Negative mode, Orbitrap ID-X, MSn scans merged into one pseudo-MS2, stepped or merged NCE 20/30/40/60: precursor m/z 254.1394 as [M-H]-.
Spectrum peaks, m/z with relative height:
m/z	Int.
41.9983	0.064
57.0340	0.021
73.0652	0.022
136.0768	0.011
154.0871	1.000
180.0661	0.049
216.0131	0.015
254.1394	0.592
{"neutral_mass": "255.1471", "candidate_formulas": "C11H23F2NOS (-0.6 ppm), C13H21NO4 (-1.5 ppm), C8H22ClN5O2 (+1.9 ppm), C7H22N5O3P (+2.5 ppm), C14H22FNS (+3.8 ppm)", "formula": "C13H21NO4", "smiles": "C1CN(C(=O)OC(C)(C)C)CCC12CC2C(=O)O"}
